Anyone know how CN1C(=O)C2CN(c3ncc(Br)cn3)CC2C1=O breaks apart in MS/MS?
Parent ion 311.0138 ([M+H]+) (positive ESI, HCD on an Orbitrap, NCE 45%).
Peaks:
above 30% of base peak: [185.9662 [C5H5BrN3+]]
5-30%: [138.0550 [C7H8NO2+], 311.0140 [C11H12BrN4O2+], 126.0549 [C6H8NO2+], 173.9662 [C4H5BrN3+], 223.9821 [C8H7BrN3+]]
below 5%: [110.0600 [C6H8NO+], 251.9766 [C9H7BrN3O+], 81.0334 [C5H5O+], 58.0287 [C2H4NO+], 98.0599 [C5H8NO+]]
